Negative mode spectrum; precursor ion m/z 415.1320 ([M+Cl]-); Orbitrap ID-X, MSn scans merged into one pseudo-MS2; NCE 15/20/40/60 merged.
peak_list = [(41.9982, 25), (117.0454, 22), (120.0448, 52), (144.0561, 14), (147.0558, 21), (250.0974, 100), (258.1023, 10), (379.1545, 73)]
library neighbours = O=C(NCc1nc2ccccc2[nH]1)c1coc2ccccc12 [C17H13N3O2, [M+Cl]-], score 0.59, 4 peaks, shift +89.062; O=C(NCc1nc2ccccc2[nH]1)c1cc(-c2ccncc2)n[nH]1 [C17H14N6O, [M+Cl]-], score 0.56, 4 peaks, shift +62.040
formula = C24H20N4O
fragments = 379.1545 C24H19N4O-; 258.1023 C17H12N3-; 250.0974 C15H12N3O-; 144.0561 C8H6N3-; 120.0448 C7H6NO-; 117.0454 C7H5N2-; 41.9982 CNO-
rdbe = 17
smiles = O=C(NC(Cc1c[nH]c2ccccc12)c1nc2ccccc2[nH]1)c1ccccc1
